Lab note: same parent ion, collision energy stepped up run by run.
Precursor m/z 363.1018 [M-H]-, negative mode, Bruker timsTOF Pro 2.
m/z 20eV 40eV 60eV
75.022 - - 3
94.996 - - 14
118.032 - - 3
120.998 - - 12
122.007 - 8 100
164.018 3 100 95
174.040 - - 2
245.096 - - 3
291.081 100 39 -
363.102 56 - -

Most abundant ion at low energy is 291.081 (C14H15N2O3S-); at high energy it is 122.007 (C6H4NS-).
1. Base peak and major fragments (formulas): 291.081 C14H15N2O3S-, 164.018 C8H6NOS-, 122.007 C6H4NS-
2. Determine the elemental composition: C17H20N2O5S
3. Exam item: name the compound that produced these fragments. 3-[N-(oxan-4-yl)-1-(3-oxo-3,4-dihydro-2H-1,4-benzothiazin-6-yl)formamido]propanoic acid
4. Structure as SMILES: O=C(O)CCN(C(=O)c1ccc2c(c1)NC(=O)CS2)C1CCOCC1
